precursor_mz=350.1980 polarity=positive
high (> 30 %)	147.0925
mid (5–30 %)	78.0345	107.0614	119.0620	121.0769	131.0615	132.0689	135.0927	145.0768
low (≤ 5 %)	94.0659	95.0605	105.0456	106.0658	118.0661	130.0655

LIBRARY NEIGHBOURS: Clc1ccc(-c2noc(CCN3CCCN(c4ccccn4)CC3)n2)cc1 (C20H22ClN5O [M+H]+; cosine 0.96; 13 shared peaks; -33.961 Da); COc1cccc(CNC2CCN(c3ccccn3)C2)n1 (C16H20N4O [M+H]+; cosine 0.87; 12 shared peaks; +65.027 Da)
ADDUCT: [M+H]+
CANDIDATE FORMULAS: C20H23N5O (+1.3 ppm), C20H31NS2 (+2.7 ppm), C14H27F4NO4 (+8.9 ppm); 30 CHNOPSFCl formulas within 10 ppm
FORMULA: C20H23N5O
RDBE: 12
SMILES: c1ccc(-c2noc(CCN3CCCN(c4ccccn4)CC3)n2)cc1
INSTRUMENT: Bruker timsTOF Pro 2
COLLISION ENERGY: 60 eV
CCS: 176.1
